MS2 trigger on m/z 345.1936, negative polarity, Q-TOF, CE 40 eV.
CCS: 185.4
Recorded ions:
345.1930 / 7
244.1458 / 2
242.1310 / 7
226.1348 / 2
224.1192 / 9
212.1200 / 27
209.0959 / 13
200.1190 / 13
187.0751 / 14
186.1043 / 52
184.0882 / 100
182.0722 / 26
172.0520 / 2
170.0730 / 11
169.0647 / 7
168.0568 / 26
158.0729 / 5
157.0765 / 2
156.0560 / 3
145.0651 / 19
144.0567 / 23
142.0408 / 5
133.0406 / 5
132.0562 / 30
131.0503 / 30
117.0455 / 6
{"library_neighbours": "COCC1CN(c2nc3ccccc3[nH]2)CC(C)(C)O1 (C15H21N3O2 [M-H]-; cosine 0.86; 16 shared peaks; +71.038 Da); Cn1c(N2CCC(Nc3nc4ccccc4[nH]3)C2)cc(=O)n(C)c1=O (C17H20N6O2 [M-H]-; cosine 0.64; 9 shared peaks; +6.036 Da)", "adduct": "[M-H]-", "neutral_mass": "346.2005", "formula": "C18H26N4O3", "rdbe": "8", "groups": "amide, benzene ring, morpholine, imidazole", "smiles": "CN(C)C(=O)COCC1CN(c2nc3ccccc3[nH]2)CC(C)(C)O1"}
